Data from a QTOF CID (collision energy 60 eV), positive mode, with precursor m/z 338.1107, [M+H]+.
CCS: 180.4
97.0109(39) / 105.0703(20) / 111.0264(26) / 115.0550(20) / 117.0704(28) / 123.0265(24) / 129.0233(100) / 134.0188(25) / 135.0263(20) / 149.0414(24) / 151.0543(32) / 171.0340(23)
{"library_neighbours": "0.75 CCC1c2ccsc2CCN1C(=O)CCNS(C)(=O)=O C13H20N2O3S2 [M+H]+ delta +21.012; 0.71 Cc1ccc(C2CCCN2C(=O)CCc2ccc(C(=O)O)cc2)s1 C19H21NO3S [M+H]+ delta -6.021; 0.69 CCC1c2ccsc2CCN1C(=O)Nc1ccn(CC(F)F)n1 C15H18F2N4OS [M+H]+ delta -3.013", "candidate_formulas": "C14H19N5OS2 (+1.0 ppm), C7H16F4N7O2P (-1.5 ppm), C12H23Cl2F2NO3 (+3.3 ppm), C22H12FN3 (+5.6 ppm); 71 CHNOPSFCl formulas within 10 ppm", "formula": "C14H19N5OS2", "fragments": "134.0188 C8H6S+; 129.0233 C3H5N4S+; 123.0265 C7H7S+; 111.0264 C6H7S+; 97.0109 C5H5S+", "rdbe": "8", "groups": "amide; thioether; thiophene", "smiles": "CCC1c2ccsc2CCN1C(=O)CSc1nnc(N)n1C"}
